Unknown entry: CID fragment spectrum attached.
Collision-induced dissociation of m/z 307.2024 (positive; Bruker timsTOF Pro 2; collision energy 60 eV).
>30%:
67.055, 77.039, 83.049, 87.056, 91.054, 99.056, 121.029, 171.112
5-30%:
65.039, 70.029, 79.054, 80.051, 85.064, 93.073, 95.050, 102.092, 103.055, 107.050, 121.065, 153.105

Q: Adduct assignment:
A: [M+H]+
Q: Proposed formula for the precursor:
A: C17H27N2O3+
Q: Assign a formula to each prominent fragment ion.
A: 91.054 C7H7+; 77.039 C6H5+; 67.055 C5H7+
Q: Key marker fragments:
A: 91.054 = benzyl/tropylium; 77.039 = phenyl
Q: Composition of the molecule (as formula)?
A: C17H26N2O3
Q: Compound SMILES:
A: CC(C)c1ccccc1OCCNC(=O)NCC1CCOC1
Q: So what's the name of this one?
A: 3-[(oxolan-3-yl)methyl]-1-{2-[2-(propan-2-yl)phenoxy]ethyl}urea
